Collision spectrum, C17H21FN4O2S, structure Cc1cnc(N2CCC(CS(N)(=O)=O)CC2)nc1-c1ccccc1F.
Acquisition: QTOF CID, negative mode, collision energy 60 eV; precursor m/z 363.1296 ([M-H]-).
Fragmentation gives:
M/Z  relative abundance
61.9712  38
63.9625  72
78.9737  999
79.9821  544
